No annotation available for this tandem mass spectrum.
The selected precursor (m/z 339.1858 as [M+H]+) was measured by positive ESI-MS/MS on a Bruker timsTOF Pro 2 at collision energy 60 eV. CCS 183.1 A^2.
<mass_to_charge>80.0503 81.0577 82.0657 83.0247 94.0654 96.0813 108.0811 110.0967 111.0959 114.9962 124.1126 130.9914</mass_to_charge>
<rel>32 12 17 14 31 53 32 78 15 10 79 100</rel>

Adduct [M+H]+ -> M = 339.1858 - 1.0073 = 338.1785 Da
Accurate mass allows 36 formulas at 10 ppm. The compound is C16H26N4O2S (+2.6 ppm, 6 rings plus double bonds).
Interpreting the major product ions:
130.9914 C3H3N2O2S+, loss of C13H24N2
124.1126 C8H14N+, loss of C8H13N3O2S
110.0967 C7H12N+, loss of C9H15N3O2S
96.0813 C6H10N+, loss of C10H17N3O2S
80.0503 C5H6N+, loss of C11H21N3O2S
It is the C16H26N4O2S compound drawn as N1(C)CCCC12CCN(S(=O)(=O)c1cnn(C3CCCC3)c1)C2.
